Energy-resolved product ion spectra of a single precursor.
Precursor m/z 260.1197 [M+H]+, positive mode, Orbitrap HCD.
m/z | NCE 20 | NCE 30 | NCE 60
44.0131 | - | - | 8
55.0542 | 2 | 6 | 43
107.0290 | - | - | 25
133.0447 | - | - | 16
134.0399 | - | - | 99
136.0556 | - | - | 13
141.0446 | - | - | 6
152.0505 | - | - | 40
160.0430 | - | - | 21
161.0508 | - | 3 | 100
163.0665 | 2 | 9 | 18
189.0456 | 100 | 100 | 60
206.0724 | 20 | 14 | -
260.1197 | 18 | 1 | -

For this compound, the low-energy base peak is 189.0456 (C10H6FN2O+) and the high-energy base peak is 161.0508 (C9H6FN2+).
1. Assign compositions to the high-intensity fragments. 206.0724 C10H9FN3O+, 189.0456 C10H6FN2O+, 163.0665 C9H8FN2+, 161.0508 C9H6FN2+, 160.0430 C9H5FN2+, 152.0505 C8H7FNO+, 136.0556 C8H7FN+, 134.0399 C8H5FN+
2. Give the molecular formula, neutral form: C14H14FN3O
3. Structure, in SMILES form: O=C(NCC1CC1)c1cc(-c2ccn[nH]2)ccc1F
